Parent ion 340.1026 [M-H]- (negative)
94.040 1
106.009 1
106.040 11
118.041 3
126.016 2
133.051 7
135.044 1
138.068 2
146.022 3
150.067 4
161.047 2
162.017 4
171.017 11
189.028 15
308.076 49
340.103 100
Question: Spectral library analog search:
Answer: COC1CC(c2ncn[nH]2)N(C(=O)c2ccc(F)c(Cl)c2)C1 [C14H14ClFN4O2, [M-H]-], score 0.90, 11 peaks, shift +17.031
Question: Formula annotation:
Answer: C14H14F3N5O2
Question: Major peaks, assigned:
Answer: 308.076 C13H9F3N5O-; 189.028 C7H4F3N2O-; 171.017 C7H2F3N2-; 133.051 C6H5N4-; 106.040 C5H4N3-
Question: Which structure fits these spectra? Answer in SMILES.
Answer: C1(c2ncn[nH]2)CC(OC)CN1C(=O)c1ccc(C(F)(F)F)cn1
Question: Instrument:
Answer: Bruker timsTOF Pro 2
Question: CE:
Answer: 20/40/60 eV combined
Question: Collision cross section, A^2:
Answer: 182.2
